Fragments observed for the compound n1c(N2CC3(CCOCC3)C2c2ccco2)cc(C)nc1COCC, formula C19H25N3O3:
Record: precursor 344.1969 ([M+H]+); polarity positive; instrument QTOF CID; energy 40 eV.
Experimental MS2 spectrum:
# abundant, over 30%
180.1139
# less abundant, 5 to 30%
93.0454	134.0718	152.0824
# low abundance, up to 5%
107.0611
Collision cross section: 187.4
